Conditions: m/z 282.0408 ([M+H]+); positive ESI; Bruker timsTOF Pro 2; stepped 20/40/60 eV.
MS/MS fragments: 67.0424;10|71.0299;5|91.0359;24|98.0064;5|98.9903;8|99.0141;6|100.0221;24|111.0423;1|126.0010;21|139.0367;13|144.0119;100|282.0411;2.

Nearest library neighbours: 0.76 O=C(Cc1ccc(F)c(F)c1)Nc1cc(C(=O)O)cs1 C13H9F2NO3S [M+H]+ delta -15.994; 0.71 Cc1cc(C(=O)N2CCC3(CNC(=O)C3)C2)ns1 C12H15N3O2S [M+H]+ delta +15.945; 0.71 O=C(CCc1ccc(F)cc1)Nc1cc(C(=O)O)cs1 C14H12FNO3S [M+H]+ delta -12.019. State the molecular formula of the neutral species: C10H10F3NO3S. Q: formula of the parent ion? C10H11F3NO3S+. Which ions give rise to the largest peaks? 144.0119 C5H6NO2S+; 139.0367 C5H6F3O+; 126.0010 C5H4NOS+; 100.0221 C4H6NS+; 99.0141 C4H5NS+; 98.9903 C4H3OS+; 91.0359 C4H5F2+; 67.0424 C4H5N+. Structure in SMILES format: CC(CC(=O)Nc1cc(C(=O)O)cs1)C(F)(F)F.
